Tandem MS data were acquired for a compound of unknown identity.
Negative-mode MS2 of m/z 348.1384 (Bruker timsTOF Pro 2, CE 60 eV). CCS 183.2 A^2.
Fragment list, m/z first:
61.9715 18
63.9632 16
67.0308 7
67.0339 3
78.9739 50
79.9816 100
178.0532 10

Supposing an [M-H]- ion, M works out to 348.1384 + 1.0073 = 349.1457 Da.
Candidates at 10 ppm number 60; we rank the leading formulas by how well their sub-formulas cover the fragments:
C17H23N3O3S -1.0 ppm, 100%
C11H24N7O2PS +2.0 ppm, 100%
C12H23F4N3O2S +2.8 ppm, 100%
C10H20FN9O2S +3.5 ppm, 100%
Tied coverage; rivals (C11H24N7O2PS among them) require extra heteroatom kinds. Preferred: C17H23N3O3S, -1.0 ppm, RDBE 8.
Breaking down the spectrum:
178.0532 C6H12NO3S-, loss of C11H10N2
79.9816 H2NO2S-, loss of C17H20N2O
78.9739 HNO2S-, loss of C17H21N2O
67.0308 C3H3N2-, loss of C14H19NO3S
63.9632 O2S-, loss of C17H22N3O
61.9715 NOS-, loss of C17H22N2O2
Fragment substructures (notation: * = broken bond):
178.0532 *NS(=O)(=O)CCC1CCOC1
79.9816 *NS(*)(=O)=O
78.9739 *NS(*)(=O)=O
67.0308 *n1cccn1
Answer: C17H23N3O3S, c1ccn(Cc2ccccc2CNS(=O)(=O)CCC2CCOC2)n1
